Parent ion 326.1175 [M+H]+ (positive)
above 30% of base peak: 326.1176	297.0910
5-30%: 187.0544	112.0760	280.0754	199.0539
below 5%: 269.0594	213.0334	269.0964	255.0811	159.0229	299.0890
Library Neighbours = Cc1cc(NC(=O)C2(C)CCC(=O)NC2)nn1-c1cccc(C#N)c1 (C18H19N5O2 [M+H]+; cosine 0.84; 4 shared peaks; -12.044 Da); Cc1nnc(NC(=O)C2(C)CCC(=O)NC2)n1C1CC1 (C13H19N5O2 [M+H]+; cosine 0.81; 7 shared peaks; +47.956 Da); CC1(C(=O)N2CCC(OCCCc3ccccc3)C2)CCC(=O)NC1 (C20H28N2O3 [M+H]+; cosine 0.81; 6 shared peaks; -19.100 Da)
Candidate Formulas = C14H19N3O4S (+1.8 ppm), C6H19Cl2F2N9 (-1.9 ppm), C13H22F2NO2PS (+7.8 ppm); 55 CHNOPSFCl formulas within 10 ppm
Formula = C14H19N3O4S
Precursor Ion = C14H20N3O4S+
Fragments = 297.0910 C13H17N2O4S+, 187.0544 C7H11N2O2S+, 112.0760 C6H10NO+
Smiles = CCOC(=O)c1sc(NC(=O)C2(C)CCC(=O)NC2)nc1C
Instrument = Bruker timsTOF Pro 2
Collision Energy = 20 eV
Ccs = 179.6
